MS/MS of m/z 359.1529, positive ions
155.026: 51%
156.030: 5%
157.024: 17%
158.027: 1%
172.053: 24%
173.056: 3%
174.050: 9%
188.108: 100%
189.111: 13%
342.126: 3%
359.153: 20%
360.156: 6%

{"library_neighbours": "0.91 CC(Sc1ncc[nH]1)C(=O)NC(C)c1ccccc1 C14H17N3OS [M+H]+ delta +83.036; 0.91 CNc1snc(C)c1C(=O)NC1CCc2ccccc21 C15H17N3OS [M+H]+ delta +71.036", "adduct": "[M+H]+", "formula": "C20H23ClN2O2", "fragments": "188.108 C12H14NO+; 172.053 C8H11ClNO+; 155.026 C8H8ClO+", "smiles": "COc1cccc(Cl)c1CNC(C)c1cccc(N2CCCC2=O)c1", "instrument": "Bruker timsTOF Pro 2", "collision_energy": "20 eV", "ccs": "184.5"}
